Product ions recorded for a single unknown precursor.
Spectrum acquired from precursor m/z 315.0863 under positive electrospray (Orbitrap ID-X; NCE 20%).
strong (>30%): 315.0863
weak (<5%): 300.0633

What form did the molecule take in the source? [M+H]+. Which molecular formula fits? C17H14O6. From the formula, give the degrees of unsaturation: 11. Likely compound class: Phenylpropanoids and polyketides / Flavonoids. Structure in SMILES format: Oc1ccc(-c2cc(=O)c3c(OC)cc(OC)cc3o2)cc1O. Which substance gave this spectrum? 5,7-Dimethoxyluteolin.
